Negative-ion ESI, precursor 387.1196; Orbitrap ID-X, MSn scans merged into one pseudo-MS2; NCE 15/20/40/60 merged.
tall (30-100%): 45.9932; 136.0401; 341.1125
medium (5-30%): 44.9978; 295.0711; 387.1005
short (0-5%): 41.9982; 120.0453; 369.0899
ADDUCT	[M+HCOO]-
FORMULA	C18H18N2O5
SMILES	CCOC(=O)C(Cc1ccc([N+](=O)[O-])cc1)NC(=O)c1ccccc1
